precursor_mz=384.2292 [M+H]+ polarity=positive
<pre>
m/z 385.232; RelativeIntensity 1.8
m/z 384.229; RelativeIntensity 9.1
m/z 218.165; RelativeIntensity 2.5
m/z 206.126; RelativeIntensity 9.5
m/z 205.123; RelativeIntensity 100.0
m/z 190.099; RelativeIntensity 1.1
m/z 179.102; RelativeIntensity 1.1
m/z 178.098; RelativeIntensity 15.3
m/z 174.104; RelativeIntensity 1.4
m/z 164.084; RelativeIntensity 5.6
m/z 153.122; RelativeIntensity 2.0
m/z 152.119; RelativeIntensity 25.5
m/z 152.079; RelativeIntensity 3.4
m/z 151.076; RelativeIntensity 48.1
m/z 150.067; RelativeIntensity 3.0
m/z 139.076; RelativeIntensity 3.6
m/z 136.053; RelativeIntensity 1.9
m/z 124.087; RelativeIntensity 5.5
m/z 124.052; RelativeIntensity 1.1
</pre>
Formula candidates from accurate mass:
C22H29N3O3 (+2.7 ppm), C16H30N7O2P (+5.4 ppm), C15H26FN9O2 (+6.7 ppm), C12H33N9OS2 (-7.9 ppm), C19H31ClFN5 (-8.6 ppm); 46 CHNOPSFCl formulas within 10 ppm
Based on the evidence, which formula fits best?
C22H29N3O3
What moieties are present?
amide; methoxy; benzene ring; pyrazole
Which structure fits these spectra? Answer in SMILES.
c1cc(OC)c(OC)cc1C1(C(=O)Nc2cc(C3CC3)n(CC)n2)CCCC1
Which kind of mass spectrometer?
Bruker timsTOF Pro 2
Energy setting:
40 eV
CCS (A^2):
197.7
